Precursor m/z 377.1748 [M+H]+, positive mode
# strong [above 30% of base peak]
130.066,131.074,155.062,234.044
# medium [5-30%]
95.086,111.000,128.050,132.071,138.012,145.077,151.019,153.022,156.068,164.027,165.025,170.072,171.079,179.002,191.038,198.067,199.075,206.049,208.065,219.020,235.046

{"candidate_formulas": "C12H24F4N6OS (+1.8 ppm), C19H25ClN4O2 (+2.4 ppm), C11H26F2N6O4S (-7.7 ppm), C13H30Cl2N4O4 (+8.3 ppm); 95 CHNOPSFCl formulas within 10 ppm", "formula": "C19H25ClN4O2", "smiles": "Cc1cn(-c2ccccc2Cl)nc1NC(=O)N(C)C1CCC(CO)CC1", "instrument": "Bruker timsTOF Pro 2", "collision_energy": "60 eV", "ccs": "195.4"}
